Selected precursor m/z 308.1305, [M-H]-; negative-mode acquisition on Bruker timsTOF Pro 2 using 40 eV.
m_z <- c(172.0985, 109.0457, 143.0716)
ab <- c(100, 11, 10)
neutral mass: 309.1376
formula: C16H20FNO4
fragments: 172.0985 C8H14NO3-, 143.0716 C7H11O3-, 109.0457 C7H6F-
smiles: O=C(Cc1ccccc1F)NCC(C(=O)O)C1CCOCC1
